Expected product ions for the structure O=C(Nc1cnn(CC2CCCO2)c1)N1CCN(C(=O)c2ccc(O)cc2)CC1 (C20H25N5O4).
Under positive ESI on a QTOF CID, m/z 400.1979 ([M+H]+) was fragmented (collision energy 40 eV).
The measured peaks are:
mz,intensity
121.0288,100
87.0916,44
194.0931,34
113.0711,7
93.0334,6
85.0651,4
CCS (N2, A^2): 201.9
